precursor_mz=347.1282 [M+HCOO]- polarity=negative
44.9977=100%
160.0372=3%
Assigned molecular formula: C13H22N2O4S. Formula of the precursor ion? C14H23N2O6S-. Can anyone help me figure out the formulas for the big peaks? 44.9977 CHO2-. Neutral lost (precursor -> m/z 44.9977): C13H22N2O4S. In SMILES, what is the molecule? CC(C)(C)OC(=O)N1CC(O)CC1C(=O)N1CCSC1. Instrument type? Orbitrap ID-X. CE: 60% (normalized).
